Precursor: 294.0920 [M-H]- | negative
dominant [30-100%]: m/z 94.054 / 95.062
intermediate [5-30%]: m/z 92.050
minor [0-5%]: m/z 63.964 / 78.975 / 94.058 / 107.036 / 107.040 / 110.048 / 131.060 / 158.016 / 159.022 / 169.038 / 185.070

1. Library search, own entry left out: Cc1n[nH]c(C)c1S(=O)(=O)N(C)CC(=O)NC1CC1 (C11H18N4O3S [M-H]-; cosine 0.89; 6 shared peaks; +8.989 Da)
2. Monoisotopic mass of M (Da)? 295.0991
3. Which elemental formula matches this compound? C13H17N3O3S
4. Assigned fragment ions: 95.062 C5H7N2-; 94.054 C5H6N2-; 92.050 C6H6N-
5. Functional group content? aniline nitrogen, sulfonamide, benzene ring, pyrazole
6. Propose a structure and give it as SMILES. CCOc1ccccc1NS(=O)(=O)c1c(C)n[nH]c1C
7. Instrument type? Bruker timsTOF Pro 2
8. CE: 60 eV
9. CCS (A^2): 164.5
